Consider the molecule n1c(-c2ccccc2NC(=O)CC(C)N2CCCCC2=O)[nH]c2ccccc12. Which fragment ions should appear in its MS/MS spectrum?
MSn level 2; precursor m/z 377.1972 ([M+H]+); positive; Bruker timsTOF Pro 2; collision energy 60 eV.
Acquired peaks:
• (69.034 7)
• (70.066 3)
• (82.066 7)
• (92.050 2)
• (98.097 81)
• (100.076 100)
• (126.092 81)
• (194.085 2)
• (210.103 35)
CCS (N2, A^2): 188.4
